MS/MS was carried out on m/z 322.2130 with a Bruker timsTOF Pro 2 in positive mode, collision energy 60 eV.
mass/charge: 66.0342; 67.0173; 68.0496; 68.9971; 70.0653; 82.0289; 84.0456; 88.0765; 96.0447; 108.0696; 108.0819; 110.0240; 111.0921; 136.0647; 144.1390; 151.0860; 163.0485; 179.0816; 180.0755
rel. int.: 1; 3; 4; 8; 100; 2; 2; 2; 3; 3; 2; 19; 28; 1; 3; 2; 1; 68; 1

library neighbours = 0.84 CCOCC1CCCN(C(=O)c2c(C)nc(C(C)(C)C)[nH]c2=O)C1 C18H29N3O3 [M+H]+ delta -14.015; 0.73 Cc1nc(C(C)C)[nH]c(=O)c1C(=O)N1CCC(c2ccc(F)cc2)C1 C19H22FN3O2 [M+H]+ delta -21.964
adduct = [M+H]+
candidate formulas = C17H27N3O3 (+1.5 ppm), C12H28ClN7O (+4.2 ppm), C11H28N7O2P (+4.7 ppm), C17H30ClF2N (+7.0 ppm); 16 CHNOPSFCl formulas within 10 ppm
formula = C17H27N3O3
fragments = 179.0816 C9H11N2O2+; 111.0921 C6H11N2+; 110.0240 C5H4NO2+; 70.0653 C4H8N+; 68.0496 C4H6N+; 67.0173 C4H3O+
diagnostic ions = 70.0653 = pyrrolinium (proline/pyrrolidine immonium)
smiles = Cc1nc(C(C)C)[nH]c(=O)c1C(=O)N1CCC(OCC(C)C)C1
